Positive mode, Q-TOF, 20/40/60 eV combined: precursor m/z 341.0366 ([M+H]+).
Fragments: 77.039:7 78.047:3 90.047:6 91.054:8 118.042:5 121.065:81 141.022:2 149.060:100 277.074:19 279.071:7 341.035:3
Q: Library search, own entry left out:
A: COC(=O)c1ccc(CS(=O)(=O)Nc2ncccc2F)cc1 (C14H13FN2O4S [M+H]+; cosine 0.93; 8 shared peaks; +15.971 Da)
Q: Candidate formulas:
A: C14H13ClN2O4S (+2.6 ppm), C10H12ClF2N4O3P (-3.1 ppm), C12H16Cl2FN2O2P (-5.1 ppm); 137 CHNOPSFCl formulas within 10 ppm
Q: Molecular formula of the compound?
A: C14H13ClN2O4S
Q: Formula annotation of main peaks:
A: 149.060 C9H9O2+, 121.065 C8H9O+, 91.054 C7H7+
Q: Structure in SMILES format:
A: c1cc(CS(=O)(=O)Nc2ncccc2Cl)ccc1C(=O)OC
